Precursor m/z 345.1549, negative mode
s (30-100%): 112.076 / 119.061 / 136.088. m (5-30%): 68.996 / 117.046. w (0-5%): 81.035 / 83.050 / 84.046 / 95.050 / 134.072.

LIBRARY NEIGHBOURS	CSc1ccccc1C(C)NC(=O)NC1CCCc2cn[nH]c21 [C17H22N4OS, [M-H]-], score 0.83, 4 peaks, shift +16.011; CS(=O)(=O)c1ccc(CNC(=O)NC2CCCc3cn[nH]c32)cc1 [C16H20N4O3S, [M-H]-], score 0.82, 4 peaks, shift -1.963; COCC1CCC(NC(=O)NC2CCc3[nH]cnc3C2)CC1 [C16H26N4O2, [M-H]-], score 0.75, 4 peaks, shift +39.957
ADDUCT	[M-H]-
FORMULA	C15H21F3N4O2
PRECURSOR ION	C15H20F3N4O2-
RDBE	6
SMILES	O=C(NC1CCCc2cn[nH]c21)N1CCCC(O)(C(F)(F)F)CC1
NAME	4-hydroxy-N-(4,5,6,7-tetrahydro-1H-indazol-7-yl)-4-(trifluoromethyl)azepane-1-carboxamide
INSTRUMENT	Bruker timsTOF Pro 2
COLLISION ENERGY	60 eV
CCS	172.1
